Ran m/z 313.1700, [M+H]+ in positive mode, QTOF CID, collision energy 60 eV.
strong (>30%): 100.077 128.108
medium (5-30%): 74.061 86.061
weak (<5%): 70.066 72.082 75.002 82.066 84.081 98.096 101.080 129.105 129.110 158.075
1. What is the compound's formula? C14H24N4O2S
2. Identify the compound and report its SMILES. CCCCc1nnc(NC(=O)CN2CCOCC2CC)s1
